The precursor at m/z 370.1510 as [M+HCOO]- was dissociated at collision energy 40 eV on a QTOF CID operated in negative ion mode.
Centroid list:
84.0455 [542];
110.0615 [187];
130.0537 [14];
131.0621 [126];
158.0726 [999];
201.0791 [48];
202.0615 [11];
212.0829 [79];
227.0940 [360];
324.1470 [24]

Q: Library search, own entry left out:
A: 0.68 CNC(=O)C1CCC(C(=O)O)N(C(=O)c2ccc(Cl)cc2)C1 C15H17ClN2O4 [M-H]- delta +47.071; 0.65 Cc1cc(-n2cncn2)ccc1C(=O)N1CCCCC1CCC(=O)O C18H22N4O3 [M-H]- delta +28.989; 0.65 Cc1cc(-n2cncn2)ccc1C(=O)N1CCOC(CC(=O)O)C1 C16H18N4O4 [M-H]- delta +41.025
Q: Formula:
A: C17H19N5O2
Q: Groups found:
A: amide, benzene ring
Q: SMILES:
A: Cc1cc(-n2cncn2)ccc1C(=O)N1CC(NC(=O)C2CC2)C1
